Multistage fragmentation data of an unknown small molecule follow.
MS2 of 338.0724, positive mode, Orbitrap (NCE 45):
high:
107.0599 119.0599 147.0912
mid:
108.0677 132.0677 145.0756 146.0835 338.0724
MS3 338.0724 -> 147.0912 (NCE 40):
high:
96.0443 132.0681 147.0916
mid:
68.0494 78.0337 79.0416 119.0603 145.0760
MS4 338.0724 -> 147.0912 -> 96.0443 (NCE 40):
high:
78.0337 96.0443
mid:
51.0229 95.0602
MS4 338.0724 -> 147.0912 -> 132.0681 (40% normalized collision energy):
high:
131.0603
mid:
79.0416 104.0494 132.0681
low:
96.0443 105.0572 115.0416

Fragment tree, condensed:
C15H17ClN3O2S+ -(C6H6ClNO2S)-> C9H11N2+ -(CH3)-> C8H8N2+
Selected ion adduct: [M+H]+. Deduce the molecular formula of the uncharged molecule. C15H16ClN3O2S. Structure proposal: O=S(=O)(NC1CCN(c2ccccn2)C1)c1cccc(Cl)c1.
